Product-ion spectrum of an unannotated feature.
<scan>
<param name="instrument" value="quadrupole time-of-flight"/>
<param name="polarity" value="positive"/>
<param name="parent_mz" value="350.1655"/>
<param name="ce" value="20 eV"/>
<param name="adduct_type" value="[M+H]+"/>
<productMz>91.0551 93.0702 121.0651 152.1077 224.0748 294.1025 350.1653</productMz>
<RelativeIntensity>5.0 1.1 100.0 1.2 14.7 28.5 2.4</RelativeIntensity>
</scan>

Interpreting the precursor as [M+H]+ gives M = 350.1655 - 1.0073, i.e. 349.1582 Da.
formula_candidates=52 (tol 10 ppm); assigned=C16H23N5O2S; error=+2.8 ppm; rdbe=8
Taking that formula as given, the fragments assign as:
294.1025 C12H16N5O2S+, loss of butene (C4H8)
224.0748 C11H14NO2S+, loss of C5H10N4
121.0651 C8H9O+, loss of C8H15N5OS
91.0551 C7H7+, loss of C9H17N5O2S; benzyl/tropylium
Product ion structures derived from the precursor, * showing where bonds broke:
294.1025 *n1nnnc1SCC(=O)N(C)Cc1ccccc1OC
224.0748 *SCC(=O)N(C)Cc1ccccc1OC
121.0651 *Cc1ccccc1OC
91.0551 *Cc1ccccc1*
The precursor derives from 2-[(1-tert-butyl-1H-1,2,3,4-tetrazol-5-yl)sulfanyl]-N-[(2-methoxyphenyl)methyl]-N-methylacetamide (C16H23N5O2S), SMILES COc1ccccc1CN(C)C(=O)CSc1nnnn1C(C)(C)C.
